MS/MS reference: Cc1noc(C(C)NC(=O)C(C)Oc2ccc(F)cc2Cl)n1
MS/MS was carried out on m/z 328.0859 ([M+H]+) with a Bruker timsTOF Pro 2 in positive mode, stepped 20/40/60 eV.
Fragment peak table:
328.087 16 C14H16ClFN3O3+
244.054 17 C11H12ClFNO2+
173.017 100 C8H7ClFO+
154.098 26
138.048 20
128.991 15 C6H3ClF+
109.045 50 C7H6F+
